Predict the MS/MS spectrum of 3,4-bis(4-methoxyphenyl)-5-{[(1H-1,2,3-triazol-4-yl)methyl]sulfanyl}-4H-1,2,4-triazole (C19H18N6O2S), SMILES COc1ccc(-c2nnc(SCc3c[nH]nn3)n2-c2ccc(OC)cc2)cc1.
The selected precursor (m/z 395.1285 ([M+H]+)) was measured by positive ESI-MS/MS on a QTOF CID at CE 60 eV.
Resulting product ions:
- abundant [above 30% of base peak]: 312.0814, 270.0693, 240.1026, 166.0237, 151.0143, 148.0641, 147.0564, 134.0594, 133.0451
- less abundant [5-30%]: 314.0962, 271.0772, 256.0542, 239.0844, 225.0783, 179.0282, 149.0716
